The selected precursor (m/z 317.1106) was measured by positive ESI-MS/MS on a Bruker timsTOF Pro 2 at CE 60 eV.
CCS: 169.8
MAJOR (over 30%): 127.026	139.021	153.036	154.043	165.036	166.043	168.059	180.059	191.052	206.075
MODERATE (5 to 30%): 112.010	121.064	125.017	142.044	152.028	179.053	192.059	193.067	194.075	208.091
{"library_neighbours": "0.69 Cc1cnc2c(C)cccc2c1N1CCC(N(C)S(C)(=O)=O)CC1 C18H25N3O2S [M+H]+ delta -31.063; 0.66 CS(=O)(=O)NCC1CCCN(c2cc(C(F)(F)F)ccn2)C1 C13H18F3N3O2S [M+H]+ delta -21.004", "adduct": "[M+H]+", "candidate_formulas": "C9H21N2O8P (-0.7 ppm), C18H18FO2P (+1.5 ppm), C12H20N4O2S2 (+1.8 ppm), C16H19ClF2O2 (-2.7 ppm), C14H18ClF5 (+5.1 ppm); 60 CHNOPSFCl formulas within 10 ppm", "formula": "C12H20N4O2S2", "precursor_ion": "C12H21N4O2S2+", "name": "N-({1-[5-(methylsulfanyl)pyrimidin-2-yl]piperidin-3-yl}methyl)methanesulfonamide", "smiles": "CSc1cnc(N2CCCC(CNS(C)(=O)=O)C2)nc1"}
